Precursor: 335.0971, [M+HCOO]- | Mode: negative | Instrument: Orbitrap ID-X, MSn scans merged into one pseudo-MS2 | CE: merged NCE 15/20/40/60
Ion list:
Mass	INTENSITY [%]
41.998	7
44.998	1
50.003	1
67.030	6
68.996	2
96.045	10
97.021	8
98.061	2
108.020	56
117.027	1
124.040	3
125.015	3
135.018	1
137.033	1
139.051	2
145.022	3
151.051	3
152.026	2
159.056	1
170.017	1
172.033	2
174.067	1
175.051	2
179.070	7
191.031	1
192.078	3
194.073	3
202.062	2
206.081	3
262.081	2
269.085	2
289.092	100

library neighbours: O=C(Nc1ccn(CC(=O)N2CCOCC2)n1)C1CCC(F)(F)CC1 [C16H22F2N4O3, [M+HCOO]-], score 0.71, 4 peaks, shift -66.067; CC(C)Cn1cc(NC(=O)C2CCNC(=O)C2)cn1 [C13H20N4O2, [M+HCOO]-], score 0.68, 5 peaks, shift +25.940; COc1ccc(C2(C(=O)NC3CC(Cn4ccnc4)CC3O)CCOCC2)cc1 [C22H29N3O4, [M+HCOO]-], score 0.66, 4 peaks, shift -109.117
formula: C11H13F3N4O2
fragments: 289.092 C11H12F3N4O2-, 124.040 C6H6NO2-, 108.020 C4H2N3O-, 96.045 C5H6NO-, 67.030 C3H3N2-, 41.998 CNO-
diagnostic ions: 41.998 = cyanate
smiles: O=C1CCCC(C(=O)Nc2cnn(CC(F)(F)F)c2)N1
